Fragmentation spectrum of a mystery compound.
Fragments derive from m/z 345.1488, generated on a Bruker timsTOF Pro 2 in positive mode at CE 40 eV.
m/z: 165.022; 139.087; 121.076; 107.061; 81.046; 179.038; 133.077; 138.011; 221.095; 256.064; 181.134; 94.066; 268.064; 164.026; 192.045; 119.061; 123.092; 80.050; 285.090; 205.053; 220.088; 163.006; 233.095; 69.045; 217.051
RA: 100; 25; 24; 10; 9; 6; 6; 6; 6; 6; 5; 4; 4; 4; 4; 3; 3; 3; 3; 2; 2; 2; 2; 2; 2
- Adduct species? [M+H]+
- Molecular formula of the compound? C18H21ClN4O
- Predicted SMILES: CC(C)n1cc(C2CN(c3c(Cl)cccc3C#N)CC2CO)cn1
